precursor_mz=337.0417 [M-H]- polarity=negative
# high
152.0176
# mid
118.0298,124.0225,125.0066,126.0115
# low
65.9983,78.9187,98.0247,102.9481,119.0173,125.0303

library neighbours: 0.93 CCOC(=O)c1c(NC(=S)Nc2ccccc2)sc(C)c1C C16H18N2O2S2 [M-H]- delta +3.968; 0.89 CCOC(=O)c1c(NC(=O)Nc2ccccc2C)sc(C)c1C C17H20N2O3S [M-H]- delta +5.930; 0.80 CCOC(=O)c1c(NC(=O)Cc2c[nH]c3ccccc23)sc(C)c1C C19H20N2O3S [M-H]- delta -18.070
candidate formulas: C15H15ClN2O3S (-0.6 ppm), C15H12ClF5O (-2.1 ppm), C16H7F5N2O (+3.3 ppm); 61 CHNOPSFCl formulas within 5 ppm
formula: C15H15ClN2O3S
fragments: 152.0176 C7H6NOS-, 126.0115 C6H5ClN-, 125.0066 C6H5OS-, 124.0225 C6H6NS-, 118.0298 C7H4NO-
smiles: COC(=O)c1c(NC(=O)Nc2cccc(Cl)c2)sc(C)c1C
instrument: Orbitrap ID-X
collision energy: 60% (normalized)
